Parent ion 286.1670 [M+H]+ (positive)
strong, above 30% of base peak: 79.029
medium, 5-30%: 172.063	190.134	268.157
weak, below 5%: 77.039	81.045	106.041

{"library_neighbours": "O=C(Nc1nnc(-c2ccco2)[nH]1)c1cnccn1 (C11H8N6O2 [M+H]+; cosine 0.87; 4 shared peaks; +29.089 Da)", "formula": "C15H19N5O", "smiles": "O=C(Nc1cc(C2CCCCCC2)[nH]n1)c1cnccn1", "instrument": "Bruker timsTOF Pro 2", "collision_energy": "60 eV", "ccs": "172.9"}
